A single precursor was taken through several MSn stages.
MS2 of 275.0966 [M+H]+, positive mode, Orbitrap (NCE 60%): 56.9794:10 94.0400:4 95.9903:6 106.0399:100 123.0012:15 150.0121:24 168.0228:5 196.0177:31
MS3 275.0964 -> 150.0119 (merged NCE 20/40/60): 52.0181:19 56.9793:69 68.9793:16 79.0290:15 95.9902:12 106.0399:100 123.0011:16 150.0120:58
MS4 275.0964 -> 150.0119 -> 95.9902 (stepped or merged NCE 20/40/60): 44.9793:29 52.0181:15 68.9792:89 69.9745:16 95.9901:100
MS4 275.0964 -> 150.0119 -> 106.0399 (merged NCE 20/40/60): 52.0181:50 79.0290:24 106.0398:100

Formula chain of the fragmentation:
C13H15N4OS+ -(C7H11NO)-> C6H4N3S+ -(C2H2N2)-> C4H2NS+
C13H15N4OS+ -(C7H11NO)-> C6H4N3S+ -(CS)-> C5H4N3+
formula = C13H14N4OS
smiles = C=CCN(C(=O)c1csc(-c2cnc[nH]2)n1)C1CC1
